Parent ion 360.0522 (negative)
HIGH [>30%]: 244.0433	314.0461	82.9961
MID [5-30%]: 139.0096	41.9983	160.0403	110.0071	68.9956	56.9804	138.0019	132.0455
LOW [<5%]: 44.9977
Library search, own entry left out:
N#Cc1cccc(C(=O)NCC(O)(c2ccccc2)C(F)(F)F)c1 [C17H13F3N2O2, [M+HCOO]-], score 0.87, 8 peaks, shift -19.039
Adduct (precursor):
[M+HCOO]-
Which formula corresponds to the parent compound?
C14H12F3NO2S
Which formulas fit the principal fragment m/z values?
314.0461 C14H11F3NO2S-; 244.0433 C13H10NO2S-; 82.9961 C4H3S-
Please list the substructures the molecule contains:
amide; alcohol; benzene ring; thiophene; trifluoromethyl
Structure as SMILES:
FC(F)(F)C(O)(CNC(=O)c1ccsc1)c1ccccc1
MS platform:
Orbitrap ID-X, MSn scans merged into one pseudo-MS2
CE:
NCE 15/20/40/60 merged
